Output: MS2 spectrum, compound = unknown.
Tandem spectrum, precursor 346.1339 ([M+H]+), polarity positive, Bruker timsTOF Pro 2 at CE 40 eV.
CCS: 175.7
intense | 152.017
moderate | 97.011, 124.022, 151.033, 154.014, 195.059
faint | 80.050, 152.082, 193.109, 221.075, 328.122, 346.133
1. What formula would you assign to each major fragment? 195.059 C9H11N2OS+; 152.017 C7H6NOS+; 124.022 C6H6NS+
2. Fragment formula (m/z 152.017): C7H6NOS+
3. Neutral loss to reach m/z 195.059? C7H9N3O
4. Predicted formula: C16H19N5O2S
5. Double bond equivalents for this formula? 10
6. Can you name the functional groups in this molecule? amide; methoxy; aniline nitrogen; piperazine; thiazole; pyrimidine
7. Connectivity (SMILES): COc1ccnc(N2CCN(C(=O)c3csc(C4CC4)n3)CC2)n1
